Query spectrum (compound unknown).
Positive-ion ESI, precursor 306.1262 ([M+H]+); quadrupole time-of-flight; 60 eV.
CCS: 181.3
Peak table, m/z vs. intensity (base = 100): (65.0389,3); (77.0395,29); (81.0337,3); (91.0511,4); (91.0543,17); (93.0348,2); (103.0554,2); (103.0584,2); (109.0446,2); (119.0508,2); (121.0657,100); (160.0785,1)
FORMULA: C15H19N3O2S
SMILES: CCCOc1ccc(CNC(=O)c2snnc2C)c(C)c1
